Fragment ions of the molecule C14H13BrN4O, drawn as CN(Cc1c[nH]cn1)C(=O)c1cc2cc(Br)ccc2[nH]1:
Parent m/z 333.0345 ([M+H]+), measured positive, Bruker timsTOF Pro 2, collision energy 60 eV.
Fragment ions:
mass/charge: 81.045, 117.058, 166.950, 168.069, 193.961
I: 100, 26, 13, 5, 5
